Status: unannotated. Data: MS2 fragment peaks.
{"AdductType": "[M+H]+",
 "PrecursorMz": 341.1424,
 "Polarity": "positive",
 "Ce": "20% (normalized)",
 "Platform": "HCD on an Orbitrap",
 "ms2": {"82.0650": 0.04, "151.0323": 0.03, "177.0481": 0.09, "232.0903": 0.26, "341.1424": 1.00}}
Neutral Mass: 340.1358
Precursor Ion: C18H21N4OS+
Fragments: 232.0903 C12H14N3S+, 177.0481 C9H9N2S+, 82.0650 C5H8N+
Formula: C18H20N4OS
Rdbe: 11
Groups: tertiary amine, aniline nitrogen, benzene ring, piperazine, thiazole
Smiles: c1ccc2sc(N3CCN(Cc4cc(C5CC5)on4)CC3)nc2c1
